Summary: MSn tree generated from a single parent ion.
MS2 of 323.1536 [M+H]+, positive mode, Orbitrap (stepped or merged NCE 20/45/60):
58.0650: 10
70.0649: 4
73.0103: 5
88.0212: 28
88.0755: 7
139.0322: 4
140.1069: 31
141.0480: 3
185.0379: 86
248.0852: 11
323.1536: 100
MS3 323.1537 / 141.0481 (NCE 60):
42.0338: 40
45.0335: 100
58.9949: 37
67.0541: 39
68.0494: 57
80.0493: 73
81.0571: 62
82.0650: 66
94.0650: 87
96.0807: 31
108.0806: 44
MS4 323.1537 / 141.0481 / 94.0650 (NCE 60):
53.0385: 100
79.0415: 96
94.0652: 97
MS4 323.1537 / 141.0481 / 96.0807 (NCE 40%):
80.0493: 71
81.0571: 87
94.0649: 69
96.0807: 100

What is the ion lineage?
C15H23N4O2S+, minus C9H14N2O2 gives C6H9N2S+, minus HNS gives C6H8N+
1. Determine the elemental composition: C15H22N4O2S
2. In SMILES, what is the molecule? CN1CCOC2CCN(C(=O)c3csc(NC4CC4)n3)CC21
